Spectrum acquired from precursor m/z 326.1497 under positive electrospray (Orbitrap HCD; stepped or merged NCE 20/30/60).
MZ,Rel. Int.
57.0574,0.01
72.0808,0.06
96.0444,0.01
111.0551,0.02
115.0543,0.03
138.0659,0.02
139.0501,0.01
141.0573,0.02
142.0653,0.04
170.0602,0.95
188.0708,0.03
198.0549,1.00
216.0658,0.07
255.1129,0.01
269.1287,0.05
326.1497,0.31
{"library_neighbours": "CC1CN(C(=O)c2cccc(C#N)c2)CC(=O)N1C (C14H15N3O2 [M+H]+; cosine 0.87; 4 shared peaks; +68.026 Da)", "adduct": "[M+H]+", "candidate_formulas": "C18H19N3O3 (-0.7 ppm), C10H23N5O5S (+1.3 ppm), C14H23F3NO2P (+1.8 ppm), C18H22ClF2N (+4.7 ppm); 19 CHNOPSFCl formulas within 5 ppm", "formula": "C18H19N3O3", "fragments": "216.0658 C12H10NO3+; 198.0549 C12H8NO2+; 170.0602 C11H8NO+", "rdbe": "11", "groups": "amide; lactam; benzene ring; pyridine; piperazine", "smiles": "c1cc(Oc2ccccn2)cc(C(=O)N2CC(=O)N(C)C(C)C2)c1"}
